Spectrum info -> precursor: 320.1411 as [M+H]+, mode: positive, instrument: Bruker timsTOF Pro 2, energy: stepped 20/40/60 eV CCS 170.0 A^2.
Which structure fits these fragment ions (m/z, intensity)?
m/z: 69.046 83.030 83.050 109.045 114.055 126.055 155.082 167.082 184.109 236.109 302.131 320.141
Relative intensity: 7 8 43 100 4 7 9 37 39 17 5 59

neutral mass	319.1332
precursor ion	C16H19FN3O3+
fragments	236.109 C13H15FNO2+, 126.055 C6H8NO2+, 109.045 C7H6F+, 83.050 C5H7O+, 69.046 C3H5N2+
diagnostic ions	109.045 = fluorobenzyl
formula	C16H18FN3O3
rdbe	9
groups	amide; benzene ring; aryl fluoride
name	2-(2-fluorophenyl)-N-{[(2S,3S)-2-(3-methyl-1,2,4-oxadiazol-5-yl)oxolan-3-yl]methyl}acetamide
smiles	Cc1noc(C2OCCC2CNC(=O)Cc2ccccc2F)n1
